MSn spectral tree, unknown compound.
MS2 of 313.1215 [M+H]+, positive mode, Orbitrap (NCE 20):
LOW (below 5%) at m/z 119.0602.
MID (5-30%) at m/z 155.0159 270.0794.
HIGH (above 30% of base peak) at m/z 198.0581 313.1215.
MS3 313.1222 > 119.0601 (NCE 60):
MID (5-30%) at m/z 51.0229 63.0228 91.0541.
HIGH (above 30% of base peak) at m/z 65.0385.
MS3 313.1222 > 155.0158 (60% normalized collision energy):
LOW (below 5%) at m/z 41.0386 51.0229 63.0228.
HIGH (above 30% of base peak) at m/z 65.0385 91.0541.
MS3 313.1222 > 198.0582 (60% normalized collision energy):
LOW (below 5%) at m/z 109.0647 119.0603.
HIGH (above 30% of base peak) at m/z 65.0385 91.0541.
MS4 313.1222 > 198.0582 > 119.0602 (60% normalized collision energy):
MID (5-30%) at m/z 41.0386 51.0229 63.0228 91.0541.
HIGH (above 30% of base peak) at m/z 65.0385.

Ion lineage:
C14H21N2O4S+ -(C7H14O4S)-> C7H7N2+
C14H21N2O4S+ -(C7H14N2O2)-> C7H7O2S+
C14H21N2O4S+ -(C5H9NO2)-> C9H12NO2S+
Neutral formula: C14H20N2O4S
Give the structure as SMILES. Cc1ccc(S(=O)(=O)N(C)CC(=O)N2CCOCC2)cc1
